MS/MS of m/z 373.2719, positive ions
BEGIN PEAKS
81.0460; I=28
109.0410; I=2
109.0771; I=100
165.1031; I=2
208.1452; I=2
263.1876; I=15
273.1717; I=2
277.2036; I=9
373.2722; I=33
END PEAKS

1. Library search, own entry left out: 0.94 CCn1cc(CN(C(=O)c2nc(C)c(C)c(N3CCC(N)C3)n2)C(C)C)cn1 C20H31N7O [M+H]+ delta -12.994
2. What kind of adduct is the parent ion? [M+H]+
3. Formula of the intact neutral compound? C20H32N6O
4. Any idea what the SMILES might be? CCC(C)n1nc(C(=O)N2CCCN(Cc3cnn(CC)c3)CC2)cc1C
5. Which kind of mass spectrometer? Bruker timsTOF Pro 2
6. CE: 20/40/60 eV combined
7. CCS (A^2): 193.1
